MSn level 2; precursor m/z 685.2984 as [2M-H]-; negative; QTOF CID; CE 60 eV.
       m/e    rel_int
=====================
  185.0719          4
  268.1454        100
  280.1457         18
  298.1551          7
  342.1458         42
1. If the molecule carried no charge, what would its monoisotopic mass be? 343.1532
2. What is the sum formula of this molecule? C18H21N3O4
3. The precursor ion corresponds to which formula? C36H41N6O8-
4. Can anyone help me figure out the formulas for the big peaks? 342.1458 C18H20N3O4-; 298.1551 C17H20N3O2-; 280.1457 C17H18N3O-; 268.1454 C16H18N3O-; 185.0719 C11H9N2O-
5. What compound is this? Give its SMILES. c1ccc(CC#N)cc1C(=O)N1CCN(C2(C(=O)O)CCOC2)CC1
